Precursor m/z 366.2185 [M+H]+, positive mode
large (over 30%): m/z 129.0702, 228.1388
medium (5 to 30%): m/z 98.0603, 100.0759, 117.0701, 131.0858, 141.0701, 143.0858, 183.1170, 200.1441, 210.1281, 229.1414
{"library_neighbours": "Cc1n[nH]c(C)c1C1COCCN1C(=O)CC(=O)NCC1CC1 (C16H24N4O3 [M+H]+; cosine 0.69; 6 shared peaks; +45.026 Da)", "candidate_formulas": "C15H27N9S (+0.6 ppm), C22H27N3O2 (+2.5 ppm), C17H28ClN7 (+4.8 ppm); 34 CHNOPSFCl formulas within 10 ppm", "formula": "C22H27N3O2", "groups": "urea; benzene ring; pyrrolidine", "smiles": "N(C(=O)N1CCCC1C1CCCc2ccccc21)c1c(C)noc1C1CC1", "instrument": "Bruker timsTOF Pro 2", "collision_energy": "40 eV", "ccs": "182.6"}
